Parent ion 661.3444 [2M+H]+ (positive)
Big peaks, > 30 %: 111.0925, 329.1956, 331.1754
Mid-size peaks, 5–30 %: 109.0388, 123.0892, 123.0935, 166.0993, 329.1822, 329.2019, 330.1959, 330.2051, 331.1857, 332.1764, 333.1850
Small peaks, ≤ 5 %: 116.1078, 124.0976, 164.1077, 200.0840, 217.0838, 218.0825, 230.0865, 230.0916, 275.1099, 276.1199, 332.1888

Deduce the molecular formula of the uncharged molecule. C17H22N4O3
Structure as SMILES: CC(C)CNC(=O)COc1ccc(NC(=O)c2cnn(C)c2)cc1
Instrument: Bruker timsTOF Pro 2
Energy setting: 40 eV
CCS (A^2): 259.8
